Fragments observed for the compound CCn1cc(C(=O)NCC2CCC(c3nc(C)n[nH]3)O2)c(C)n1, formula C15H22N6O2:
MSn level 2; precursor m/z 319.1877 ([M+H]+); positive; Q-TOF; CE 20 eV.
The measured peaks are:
137.071 / 100.0% <C7H9N2O+> | 319.188 / 98.0% <C15H23N6O2+> | 209.104 / 12.6% <C9H13N4O2+> | 166.098 / 12.2% <C8H12N3O+> | 301.178 / 5.0% <C15H21N6O+> | 111.092 / 4.5% <C6H11N2+> | 109.040 / 3.1% <C5H5N2O+> | 165.114 / 2.2% <C8H13N4+>
Ion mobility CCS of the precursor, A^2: 179.5
